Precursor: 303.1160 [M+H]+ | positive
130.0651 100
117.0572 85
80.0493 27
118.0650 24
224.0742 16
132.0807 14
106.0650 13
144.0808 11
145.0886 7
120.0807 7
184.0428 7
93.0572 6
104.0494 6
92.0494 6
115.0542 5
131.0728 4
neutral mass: 302.1089
candidate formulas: C16H18N2O2S (-0.6 ppm), C11H18F4N2OS (+3.7 ppm), C9H15FN8OS (+4.5 ppm); 24 CHNOPSFCl formulas within 5 ppm
formula: C16H18N2O2S
fragments: 130.0651 C9H8N+, 117.0572 C8H7N+, 80.0493 C5H6N+
smiles: C1CCN(c2ccccc2S(C)(=O)=O)C1c1cccnc1
instrument: Orbitrap ID-X
collision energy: NCE 60%
